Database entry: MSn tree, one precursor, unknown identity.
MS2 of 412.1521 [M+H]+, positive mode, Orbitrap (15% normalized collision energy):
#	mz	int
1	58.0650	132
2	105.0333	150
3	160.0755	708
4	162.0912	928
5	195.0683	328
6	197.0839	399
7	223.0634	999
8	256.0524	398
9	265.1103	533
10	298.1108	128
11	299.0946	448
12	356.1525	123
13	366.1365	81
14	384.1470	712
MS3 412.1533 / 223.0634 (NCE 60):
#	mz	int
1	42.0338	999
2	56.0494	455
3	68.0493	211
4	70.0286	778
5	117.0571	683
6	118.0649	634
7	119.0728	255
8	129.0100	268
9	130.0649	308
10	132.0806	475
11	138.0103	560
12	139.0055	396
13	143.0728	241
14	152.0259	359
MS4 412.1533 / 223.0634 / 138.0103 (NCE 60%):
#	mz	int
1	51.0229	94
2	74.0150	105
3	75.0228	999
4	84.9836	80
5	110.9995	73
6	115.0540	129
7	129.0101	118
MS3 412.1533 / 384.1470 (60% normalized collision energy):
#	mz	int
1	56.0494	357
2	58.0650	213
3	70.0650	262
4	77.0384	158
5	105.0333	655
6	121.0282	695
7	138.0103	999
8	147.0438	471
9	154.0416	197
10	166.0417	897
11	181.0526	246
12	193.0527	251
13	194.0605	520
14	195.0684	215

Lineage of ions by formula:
C21H23ClN5O2+, minus C10H11N3O gives C11H12ClN2O+, minus C4H7NO gives C7H5ClN+
C21H23ClN5O2+, minus N2 gives C21H23ClN3O2+
1. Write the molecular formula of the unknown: C21H22ClN5O2
2. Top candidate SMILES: CCC(C(=O)N1CCN(c2cccc(Cl)c2)CC1)n1nnc2ccccc2c1=O
